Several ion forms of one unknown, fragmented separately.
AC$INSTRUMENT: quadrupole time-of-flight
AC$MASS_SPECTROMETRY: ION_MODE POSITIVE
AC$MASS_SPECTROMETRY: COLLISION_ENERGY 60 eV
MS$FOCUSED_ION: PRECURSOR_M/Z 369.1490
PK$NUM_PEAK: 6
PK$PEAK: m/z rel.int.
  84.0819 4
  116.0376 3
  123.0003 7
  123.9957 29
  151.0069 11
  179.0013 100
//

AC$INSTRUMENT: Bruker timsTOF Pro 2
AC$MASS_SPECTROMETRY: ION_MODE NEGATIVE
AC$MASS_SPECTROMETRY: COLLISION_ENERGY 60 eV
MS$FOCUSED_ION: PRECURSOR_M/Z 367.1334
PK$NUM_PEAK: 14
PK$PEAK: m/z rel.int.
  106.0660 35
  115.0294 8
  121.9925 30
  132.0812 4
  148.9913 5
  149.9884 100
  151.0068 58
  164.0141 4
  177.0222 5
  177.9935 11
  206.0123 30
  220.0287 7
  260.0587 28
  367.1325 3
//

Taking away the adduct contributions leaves 368.1417 from 369.1490 as [M+H]+; 368.1407 from 367.1334 as [M-H]-.
Give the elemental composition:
C20H21ClN4O
MS2 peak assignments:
from the [M+H]+ precursor, 179.0013 C8H4ClN2O+; 151.0069 C7H4ClN2+; 116.0376 C7H4N2+; 84.0819 C5H10N+
Output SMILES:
Cc1cccc(NC2CCN(C(=O)c3n[nH]c4ccc(Cl)cc34)CC2)c1
